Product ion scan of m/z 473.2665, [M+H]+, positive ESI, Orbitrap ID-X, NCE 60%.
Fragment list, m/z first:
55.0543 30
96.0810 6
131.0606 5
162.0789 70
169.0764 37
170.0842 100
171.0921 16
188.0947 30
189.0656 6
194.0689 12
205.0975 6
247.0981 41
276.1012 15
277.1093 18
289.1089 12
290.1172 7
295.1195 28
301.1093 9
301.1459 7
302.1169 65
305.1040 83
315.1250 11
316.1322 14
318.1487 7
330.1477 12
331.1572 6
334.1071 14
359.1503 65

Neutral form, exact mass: 472.2587
Formula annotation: C27H32N6O2
SMILES: COc1cc(C(=O)N2CC(N)CCC2C)cc2nc(-c3cc4cccnc4n3CC3CC3)n(C)c12
